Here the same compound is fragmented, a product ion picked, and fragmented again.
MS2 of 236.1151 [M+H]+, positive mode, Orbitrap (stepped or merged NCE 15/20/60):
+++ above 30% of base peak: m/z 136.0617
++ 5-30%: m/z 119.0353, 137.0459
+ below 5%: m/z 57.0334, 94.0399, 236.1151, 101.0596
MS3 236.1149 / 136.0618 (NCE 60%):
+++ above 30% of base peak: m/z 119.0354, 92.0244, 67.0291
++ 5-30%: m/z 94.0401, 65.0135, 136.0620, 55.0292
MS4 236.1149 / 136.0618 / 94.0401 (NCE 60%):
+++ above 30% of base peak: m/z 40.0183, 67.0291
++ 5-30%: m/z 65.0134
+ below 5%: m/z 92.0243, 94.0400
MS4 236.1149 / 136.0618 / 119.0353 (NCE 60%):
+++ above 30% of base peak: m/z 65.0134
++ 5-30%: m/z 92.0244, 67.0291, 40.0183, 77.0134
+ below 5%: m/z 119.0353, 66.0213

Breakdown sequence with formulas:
C10H14N5O2+, minus C5H8O2 gives C5H6N5+, minus CH2N2 gives C4H4N3+
C10H14N5O2+, minus C5H8O2 gives C5H6N5+, minus H3N gives C5H3N4+
FORMULA	C10H13N5O2
NAME	2',5'-Dideoxyadenosine
SMILES	CC1OC(n2cnc3c(N)ncnc32)CC1O
